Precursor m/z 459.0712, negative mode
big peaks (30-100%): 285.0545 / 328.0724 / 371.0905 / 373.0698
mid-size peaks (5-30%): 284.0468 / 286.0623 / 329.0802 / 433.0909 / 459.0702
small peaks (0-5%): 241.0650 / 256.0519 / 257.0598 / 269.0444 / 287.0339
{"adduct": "[M-H]-", "candidate_formulas": "C12H18ClF5N4O7 (+0.1 ppm), C25H16O9 (-2.1 ppm), C11H16ClF3N10O3S (+3.6 ppm), C32H13ClN2 (+3.8 ppm); 214 CHNOPSFCl formulas within 5 ppm", "formula": "C25H16O9", "precursor_ion": "C25H15O9-", "class": "Organoheterocyclic compounds > Benzopyrans > 1-benzopyrans", "groups": "carboxylic acid; ester; lactone; benzene ring", "smiles": "CC(=O)Oc1ccc2c(c1)Oc1cc(OC(C)=O)ccc1C21OC(=O)c2cc(C(=O)O)ccc21", "name": "5-Carboxyfluorescein diacetate", "instrument": "Orbitrap ID-X, MSn scans merged into one pseudo-MS2", "collision_energy": "merged NCE 20/30/40/60"}
